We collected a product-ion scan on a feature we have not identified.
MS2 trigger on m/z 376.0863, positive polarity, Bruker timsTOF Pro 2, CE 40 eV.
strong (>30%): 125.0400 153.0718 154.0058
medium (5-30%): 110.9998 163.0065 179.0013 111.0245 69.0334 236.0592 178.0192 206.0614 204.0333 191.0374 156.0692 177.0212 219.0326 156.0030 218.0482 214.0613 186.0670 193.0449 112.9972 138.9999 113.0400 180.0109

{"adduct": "[M+H]+", "formula": "C18H15ClFN3O3", "smiles": "CCC(Oc1ccccc1F)C(=O)Nc1nonc1-c1ccc(Cl)cc1"}
